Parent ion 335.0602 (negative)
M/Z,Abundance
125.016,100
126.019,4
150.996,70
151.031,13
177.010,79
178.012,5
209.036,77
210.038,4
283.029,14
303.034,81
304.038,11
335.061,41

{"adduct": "[M-H]-", "neutral_mass": "336.0677", "formula": "C16H14ClFN2O3", "fragments": "303.034 C15H9ClFN2O2-, 283.029 C15H8ClN2O2-, 209.036 C9H6FN2O3-, 177.010 C8H2FN2O2-, 151.031 C7H4FN2O-, 125.016 C7H6Cl-", "smiles": "COC(=O)Nc1cc(NC(=O)Cc2ccc(Cl)cc2)ccc1F", "instrument": "Bruker timsTOF Pro 2", "collision_energy": "stepped 20/40/60 eV", "ccs": "182.4"}
